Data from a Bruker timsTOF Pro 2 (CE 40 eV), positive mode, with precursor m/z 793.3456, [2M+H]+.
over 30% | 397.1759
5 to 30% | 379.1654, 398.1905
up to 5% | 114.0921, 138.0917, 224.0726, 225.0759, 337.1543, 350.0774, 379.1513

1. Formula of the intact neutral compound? C22H24N2O5
2. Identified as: 3-{N-[(oxolan-2-yl)methyl]-1-[4-(phenylcarbamoyl)phenyl]formamido}propanoic acid
3. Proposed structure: C(=O)(O)CCN(CC1CCCO1)C(=O)c1ccc(C(=O)Nc2ccccc2)cc1
